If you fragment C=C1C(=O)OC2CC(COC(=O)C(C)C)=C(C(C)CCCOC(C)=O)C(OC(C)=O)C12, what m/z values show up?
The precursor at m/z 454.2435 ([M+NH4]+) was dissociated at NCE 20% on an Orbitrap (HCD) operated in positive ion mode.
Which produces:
183.1172 420
201.1278 128
211.1122 147
229.1228 999 C15H17O2+
247.1332 489 C15H19O3+
289.1442 104 C17H21O4+
307.1547 560 C17H23O5+
377.1966 196 C21H29O6+
